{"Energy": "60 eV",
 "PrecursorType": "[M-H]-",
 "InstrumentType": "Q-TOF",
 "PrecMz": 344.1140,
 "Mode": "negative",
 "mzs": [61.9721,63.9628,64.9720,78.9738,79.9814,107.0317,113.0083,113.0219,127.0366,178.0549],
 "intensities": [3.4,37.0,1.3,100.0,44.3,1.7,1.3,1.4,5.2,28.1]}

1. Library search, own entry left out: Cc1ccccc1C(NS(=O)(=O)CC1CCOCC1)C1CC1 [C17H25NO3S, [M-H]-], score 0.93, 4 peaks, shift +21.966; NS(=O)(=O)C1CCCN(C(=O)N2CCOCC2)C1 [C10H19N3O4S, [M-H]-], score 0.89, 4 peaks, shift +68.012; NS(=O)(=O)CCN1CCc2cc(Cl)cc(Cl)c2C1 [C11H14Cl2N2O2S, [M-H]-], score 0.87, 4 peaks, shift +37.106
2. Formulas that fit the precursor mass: C16H21F2NO3S (+0.7 ppm), C11H19N7O4S (-1.9 ppm), C11H22ClF2N5OS (+3.2 ppm), C12H17F2N7OS (+8.5 ppm), C17H20N3O3P (-8.6 ppm); 67 CHNOPSFCl formulas within 10 ppm
3. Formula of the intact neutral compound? C16H21F2NO3S
4. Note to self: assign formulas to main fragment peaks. 178.0549 C6H12NO3S-, 127.0366 C7H5F2-, 79.9814 H2NO2S-, 78.9738 HNO2S-, 63.9628 O2S-, 61.9721 NOS-
5. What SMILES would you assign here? O=S(=O)(CC1CCCCO1)NC1CCCc2c(F)cc(F)cc21
